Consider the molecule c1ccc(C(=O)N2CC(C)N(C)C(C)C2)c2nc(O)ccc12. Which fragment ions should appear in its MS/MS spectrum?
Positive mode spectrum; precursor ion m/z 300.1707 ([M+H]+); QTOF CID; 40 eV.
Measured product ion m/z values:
| m/z | rel. int. % | annotation |
| --- | --- | --- |
| 89.039 | 2 |  |
| 116.050 | 17 | C8H6N+ |
| 129.139 | 3 | C7H17N2+ |
| 144.045 | 8 | C9H6NO+ |
| 172.040 | 100 | C10H6NO2+ |
Collision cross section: 165.4
